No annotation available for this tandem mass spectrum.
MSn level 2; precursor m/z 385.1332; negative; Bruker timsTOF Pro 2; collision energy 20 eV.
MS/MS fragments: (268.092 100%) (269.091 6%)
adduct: [M+HCOO]-
neutral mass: 340.1358
precursor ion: C19H21N4O3S-
fragments: 268.092 C15H14N3S-
formula: C18H20N4OS
groups: amide, benzene ring, thiophene, pyrimidine
smiles: CCNC(=O)CN(CC)c1ncnc2sc(-c3ccccc3)cc12
